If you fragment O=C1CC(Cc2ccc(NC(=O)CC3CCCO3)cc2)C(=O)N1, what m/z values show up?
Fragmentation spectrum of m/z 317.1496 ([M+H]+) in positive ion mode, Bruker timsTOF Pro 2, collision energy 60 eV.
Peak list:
71.0496 54
77.0392 7
106.0656 100
115.0546 8
130.0656 16
132.0448 33
132.0809 10
158.0603 11
CCS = 174.6
